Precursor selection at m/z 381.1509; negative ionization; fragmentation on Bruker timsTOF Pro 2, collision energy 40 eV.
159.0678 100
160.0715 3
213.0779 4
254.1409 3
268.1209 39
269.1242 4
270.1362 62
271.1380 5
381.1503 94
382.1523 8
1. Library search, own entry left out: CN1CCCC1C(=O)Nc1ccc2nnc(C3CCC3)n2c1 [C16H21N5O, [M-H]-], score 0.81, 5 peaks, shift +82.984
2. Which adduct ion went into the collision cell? [M-H]-
3. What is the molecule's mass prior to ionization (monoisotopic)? 382.1576
4. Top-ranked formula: C19H22N6OS
5. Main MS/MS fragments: 270.1362 C14H16N5O-, 268.1209 C14H14N5O-, 213.0779 C11H9N4O-, 159.0678 C8H7N4-
6. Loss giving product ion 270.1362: C5H5NS
7. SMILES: Cc1nc(CN2CCC(C(=O)Nc3ccc(-n4nccn4)cc3)CC2)cs1
8. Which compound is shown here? 1-[(2-methyl-1,3-thiazol-4-yl)methyl]-N-[4-(2H-1,2,3-triazol-2-yl)phenyl]piperidine-4-carboxamide
